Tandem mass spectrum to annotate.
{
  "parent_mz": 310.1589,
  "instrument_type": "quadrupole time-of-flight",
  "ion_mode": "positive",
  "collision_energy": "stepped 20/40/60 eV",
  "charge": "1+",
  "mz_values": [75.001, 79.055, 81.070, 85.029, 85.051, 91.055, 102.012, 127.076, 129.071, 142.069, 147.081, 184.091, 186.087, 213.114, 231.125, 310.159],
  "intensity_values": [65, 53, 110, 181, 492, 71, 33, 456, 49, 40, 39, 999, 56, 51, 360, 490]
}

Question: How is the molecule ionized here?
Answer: [M+H]+
Question: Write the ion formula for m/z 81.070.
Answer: C6H9+
Question: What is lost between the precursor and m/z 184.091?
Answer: C7H10O2
Question: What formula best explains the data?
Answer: C15H23N3O2S
Question: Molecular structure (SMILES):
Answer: O=C(CCC1CCCO1)Nc1nnc(C2CCCCC2)s1
